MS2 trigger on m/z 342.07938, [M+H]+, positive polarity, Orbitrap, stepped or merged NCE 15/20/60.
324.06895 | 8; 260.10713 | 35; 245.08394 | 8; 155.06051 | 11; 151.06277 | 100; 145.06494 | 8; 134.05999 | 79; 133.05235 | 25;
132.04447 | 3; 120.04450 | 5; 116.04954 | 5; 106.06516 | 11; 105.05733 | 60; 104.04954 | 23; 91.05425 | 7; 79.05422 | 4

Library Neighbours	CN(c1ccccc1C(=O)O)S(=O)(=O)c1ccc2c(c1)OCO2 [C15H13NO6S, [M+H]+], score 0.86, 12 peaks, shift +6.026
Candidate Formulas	C18H15NO4S (-0.2 ppm), C12H14F3NO7 (-0.4 ppm), C9H17FN5O4PS (-0.5 ppm), C7H15ClF3N5O5 (+2.1 ppm), C10H20Cl2F3N3S (+4.1 ppm); 49 CHNOPSFCl formulas within 5 ppm
Formula	C18H15NO4S
Fragments	324.06895 C18H14NO3S+; 151.06277 C8H9NO2+; 134.05999 C8H8NO+; 133.05235 C8H7NO+; 106.06516 C7H8N+; 105.05733 C7H7N+; 104.04954 C7H6N+; 91.05425 C7H7+
Neutral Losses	H2O (water) to 324.06895
Smiles	CN(c1ccccc1C(=O)O)S(=O)(=O)c1cccc2ccccc12
